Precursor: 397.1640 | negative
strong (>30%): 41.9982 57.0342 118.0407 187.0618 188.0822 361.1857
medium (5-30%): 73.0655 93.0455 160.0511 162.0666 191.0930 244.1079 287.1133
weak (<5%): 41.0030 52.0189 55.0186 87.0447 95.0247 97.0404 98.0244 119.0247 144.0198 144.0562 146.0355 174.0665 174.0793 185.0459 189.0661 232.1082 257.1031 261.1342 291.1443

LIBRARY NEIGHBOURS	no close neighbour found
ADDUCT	[M+Cl]-
CANDIDATE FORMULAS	C18H34O3S2 (-0.9 ppm), C13H26F4N4O3 (+1.4 ppm), C19H27FN4S (+1.5 ppm), C18H26N4O4 (-2.2 ppm), C16H25F3N4O2 (+4.5 ppm); 20 CHNOPSFCl formulas within 5 ppm
FORMULA	C18H26N4O4
NEUTRAL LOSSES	ClH (hydrogen chloride) to 361.1857
SMILES	CC(C)C(=O)Nc1ncccc1C(=O)NC1CN(C(=O)OC(C)(C)C)C1
INSTRUMENT	Orbitrap ID-X, MSn scans merged into one pseudo-MS2
COLLISION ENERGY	stepped or merged NCE 15/20/40/60
